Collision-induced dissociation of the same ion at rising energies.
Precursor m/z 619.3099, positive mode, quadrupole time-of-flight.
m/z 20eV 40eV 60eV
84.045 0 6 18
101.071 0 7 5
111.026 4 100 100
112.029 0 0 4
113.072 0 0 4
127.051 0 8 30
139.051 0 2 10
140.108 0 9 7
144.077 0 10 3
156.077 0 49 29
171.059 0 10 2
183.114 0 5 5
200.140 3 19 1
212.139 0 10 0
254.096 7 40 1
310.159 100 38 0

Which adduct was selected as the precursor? [2M+H]+. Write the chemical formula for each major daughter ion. 212.139 C10H18N3O2+, 200.140 C9H18N3O2+, 171.059 C7H11N2OS+, 156.077 C6H10N3O2+, 127.051 C5H7N2O2+, 111.026 C6H7S+, 84.045 C4H6NO+. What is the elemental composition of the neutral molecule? C15H23N3O2S. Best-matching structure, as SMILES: Cc1ccc(CNC(=O)NC2CC(=O)N(C(C)(C)C)C2)s1.
